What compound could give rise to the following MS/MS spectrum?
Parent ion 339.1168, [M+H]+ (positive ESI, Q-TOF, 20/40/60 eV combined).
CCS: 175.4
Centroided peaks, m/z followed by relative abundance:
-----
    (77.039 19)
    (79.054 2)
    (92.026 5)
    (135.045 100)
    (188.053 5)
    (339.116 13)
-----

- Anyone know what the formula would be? C19H18N2O2S
- Number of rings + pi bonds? 12
- Which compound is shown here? 2-[1-(2-methoxybenzoyl)pyrrolidin-2-yl]-1,3-benzothiazole
- Structure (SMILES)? COc1ccccc1C(=O)N1CCCC1c1nc2ccccc2s1
